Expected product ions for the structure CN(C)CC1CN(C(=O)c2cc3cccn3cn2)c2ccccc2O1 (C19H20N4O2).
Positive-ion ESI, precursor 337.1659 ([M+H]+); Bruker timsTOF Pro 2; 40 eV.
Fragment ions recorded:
s (30-100%) at m/z 145.0401 [C8H5N2O+]	117.0450 [C7H5N2+].
m (5-30%) at m/z 90.0341 [C6H4N+].
Collision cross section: 175.2
